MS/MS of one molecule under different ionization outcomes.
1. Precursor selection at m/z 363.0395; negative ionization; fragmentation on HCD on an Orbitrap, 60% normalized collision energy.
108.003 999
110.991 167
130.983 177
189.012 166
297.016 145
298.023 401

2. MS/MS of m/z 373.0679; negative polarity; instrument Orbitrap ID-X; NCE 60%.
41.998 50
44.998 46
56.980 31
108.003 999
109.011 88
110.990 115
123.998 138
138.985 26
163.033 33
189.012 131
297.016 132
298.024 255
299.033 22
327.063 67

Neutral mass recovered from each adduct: 328.0701 from 363.0395 as [M+Cl]-, 328.0697 from 373.0679 as [M+HCOO]-.
1. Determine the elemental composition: C17H16N2OS2
2. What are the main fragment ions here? from the [M+Cl]- precursor, 297.016 C15H9N2OS2-; 189.012 C9H5N2OS-; 108.003 C6H4S-
3. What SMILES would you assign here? c1(C(=O)Nc2ccc3nc(C)sc3c2)cccc(SCC)c1
